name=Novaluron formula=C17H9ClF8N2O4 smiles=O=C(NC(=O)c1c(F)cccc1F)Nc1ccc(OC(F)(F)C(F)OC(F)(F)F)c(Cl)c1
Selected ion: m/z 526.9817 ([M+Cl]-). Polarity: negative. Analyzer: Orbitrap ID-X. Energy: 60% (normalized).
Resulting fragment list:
**tall [>30%]** 84.990 [CF3O-]
**medium [5-30%]** 41.998 [CNO-] 68.995 [CF3-] 93.014 [C6H2F-] 112.985 [C2F3O2-] 113.020 [C6H3F2-] 140.998 162.984 165.000 165.994 305.012 [C9H7ClF5N2O2-]
**short [<5%]** 44.998 167.985 [C7H3ClNO2-] 260.999 332.986
